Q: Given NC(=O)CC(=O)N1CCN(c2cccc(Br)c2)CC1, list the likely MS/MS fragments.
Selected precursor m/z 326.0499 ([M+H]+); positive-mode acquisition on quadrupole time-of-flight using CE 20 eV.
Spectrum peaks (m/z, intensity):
239.018 11 C10H12BrN2+
241.034 100 C10H14BrN2+
267.013 84 C11H12BrN2O+
309.023 41 C13H14BrN2O2+
326.051 68 C13H17BrN3O2+
